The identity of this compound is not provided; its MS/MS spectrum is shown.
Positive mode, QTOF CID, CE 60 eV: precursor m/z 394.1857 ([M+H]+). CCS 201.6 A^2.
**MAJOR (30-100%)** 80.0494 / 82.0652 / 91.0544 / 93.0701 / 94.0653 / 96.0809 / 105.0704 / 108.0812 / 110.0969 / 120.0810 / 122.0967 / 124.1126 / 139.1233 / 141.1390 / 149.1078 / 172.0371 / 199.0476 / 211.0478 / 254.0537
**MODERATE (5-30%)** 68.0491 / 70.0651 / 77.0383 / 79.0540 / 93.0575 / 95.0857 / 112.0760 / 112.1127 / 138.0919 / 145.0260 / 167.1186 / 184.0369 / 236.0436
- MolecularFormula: C19H22F3N5O
- Give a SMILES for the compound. O=C(Nc1cnn(-c2ccc(C(F)(F)F)cc2)c1)N1CCC2CNCC2CC1
